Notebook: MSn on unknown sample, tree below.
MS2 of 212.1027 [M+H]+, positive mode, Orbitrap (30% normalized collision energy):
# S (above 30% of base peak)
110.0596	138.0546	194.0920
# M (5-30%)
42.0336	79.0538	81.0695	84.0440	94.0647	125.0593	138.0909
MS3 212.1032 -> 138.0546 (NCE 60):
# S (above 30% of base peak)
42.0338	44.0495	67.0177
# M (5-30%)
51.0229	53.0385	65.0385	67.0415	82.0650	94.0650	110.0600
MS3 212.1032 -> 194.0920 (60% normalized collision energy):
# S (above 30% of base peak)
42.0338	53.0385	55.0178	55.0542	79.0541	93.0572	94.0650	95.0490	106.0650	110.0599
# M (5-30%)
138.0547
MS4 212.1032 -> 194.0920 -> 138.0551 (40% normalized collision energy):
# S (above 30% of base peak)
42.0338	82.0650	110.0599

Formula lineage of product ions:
C9H14N3O3+ -(H2O)-> C9H12N3O2+ -(C2H4N2)-> C7H8NO2+
formula: C9H13N3O3
smiles: Cn1cc(C2OCCCC2C(=O)O)nn1
